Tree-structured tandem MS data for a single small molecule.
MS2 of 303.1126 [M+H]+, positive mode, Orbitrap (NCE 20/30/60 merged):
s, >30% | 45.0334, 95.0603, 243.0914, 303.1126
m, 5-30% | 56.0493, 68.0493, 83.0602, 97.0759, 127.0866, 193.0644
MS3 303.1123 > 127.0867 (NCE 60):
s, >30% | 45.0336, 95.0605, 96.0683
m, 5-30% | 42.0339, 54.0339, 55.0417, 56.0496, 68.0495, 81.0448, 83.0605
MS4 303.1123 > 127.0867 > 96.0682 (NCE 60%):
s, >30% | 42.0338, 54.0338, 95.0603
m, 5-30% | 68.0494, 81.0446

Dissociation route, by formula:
C11H19N4O4S+ -(C5H8N2O3S)-> C6H11N2O+ -(CH3O)-> C5H8N2+
{"formula": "C11H18N4O4S", "smiles": "COCC(=O)N1CCN(S(=O)(=O)c2cn(C)cn2)CC1"}
